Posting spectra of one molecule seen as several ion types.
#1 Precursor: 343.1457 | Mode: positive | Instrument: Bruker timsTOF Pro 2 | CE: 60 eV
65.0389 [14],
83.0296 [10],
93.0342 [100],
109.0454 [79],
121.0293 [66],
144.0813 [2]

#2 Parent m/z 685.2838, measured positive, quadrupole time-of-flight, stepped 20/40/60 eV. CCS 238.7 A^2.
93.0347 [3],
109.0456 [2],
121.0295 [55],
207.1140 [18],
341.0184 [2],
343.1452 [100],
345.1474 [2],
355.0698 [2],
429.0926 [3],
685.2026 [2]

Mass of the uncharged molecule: 342.1384 from 343.1457 as [M+H]+; 342.1383 from 685.2838 as [2M+H]+.
What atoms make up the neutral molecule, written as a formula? C19H19FN2O3. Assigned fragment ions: from the [2M+H]+ precursor, 343.1452 C19H20FN2O3+. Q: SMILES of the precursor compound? O=C(Cc1ccccc1F)N1CCN(C(=O)c2cccc(O)c2)CC1. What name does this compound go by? 2-(2-fluorophenyl)-1-[4-(3-hydroxybenzoyl)piperazin-1-yl]ethan-1-one.
